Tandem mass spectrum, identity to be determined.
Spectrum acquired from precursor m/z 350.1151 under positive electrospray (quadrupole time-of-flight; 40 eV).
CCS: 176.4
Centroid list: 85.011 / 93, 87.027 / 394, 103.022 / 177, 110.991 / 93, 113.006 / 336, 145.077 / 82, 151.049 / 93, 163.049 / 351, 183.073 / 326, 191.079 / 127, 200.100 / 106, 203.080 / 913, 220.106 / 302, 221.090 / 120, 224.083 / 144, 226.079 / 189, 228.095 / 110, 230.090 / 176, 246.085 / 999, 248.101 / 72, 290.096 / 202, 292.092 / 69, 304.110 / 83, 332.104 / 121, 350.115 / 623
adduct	[M+H]+
formula	C14H18F3N3O2S
smiles	O=C(NCC1CCc2nc(C(F)(F)F)cn2C1)C1(O)CCSC1
